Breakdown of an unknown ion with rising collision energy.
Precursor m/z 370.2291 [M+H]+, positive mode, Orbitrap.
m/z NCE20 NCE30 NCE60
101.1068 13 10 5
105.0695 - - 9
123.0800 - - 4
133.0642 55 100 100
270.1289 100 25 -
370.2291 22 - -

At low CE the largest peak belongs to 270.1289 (C17H17FNO+); by high CE, 133.0642 (C9H9O+) is largest.
1. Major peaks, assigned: 270.1289 C17H17FNO+; 133.0642 C9H9O+; 101.1068 C5H13N2+
2. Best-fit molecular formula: C22H28FN3O
3. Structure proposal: Cc1ccc(C(=O)NCC(c2ccc(F)cc2)N2CCN(C)CC2)cc1C
